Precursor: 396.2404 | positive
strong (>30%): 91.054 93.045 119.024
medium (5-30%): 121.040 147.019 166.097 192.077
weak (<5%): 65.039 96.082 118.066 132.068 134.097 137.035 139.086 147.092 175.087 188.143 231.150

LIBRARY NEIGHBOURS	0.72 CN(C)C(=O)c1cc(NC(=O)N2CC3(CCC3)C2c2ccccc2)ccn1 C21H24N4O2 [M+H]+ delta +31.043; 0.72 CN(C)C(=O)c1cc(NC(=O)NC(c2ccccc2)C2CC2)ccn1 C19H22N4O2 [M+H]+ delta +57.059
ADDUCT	[M+H]+
CANDIDATE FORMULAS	C20H34N3O3P (-1.7 ppm), C22H29N5O2 (+2.5 ppm), C17H30ClN9 (+4.7 ppm), C20H39Cl2NO2 (-6.7 ppm), C15H34FN7S2 (+7.6 ppm); 37 CHNOPSFCl formulas within 10 ppm
FORMULA	C22H29N5O2
DIAGNOSTIC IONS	91.054 = benzyl/tropylium
SMILES	c1cc(NC(=O)NCC2CCCN(Cc3ccccc3)C2)cc(C(=O)N(C)C)n1
INSTRUMENT	Bruker timsTOF Pro 2
COLLISION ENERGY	60 eV
CCS	187.8
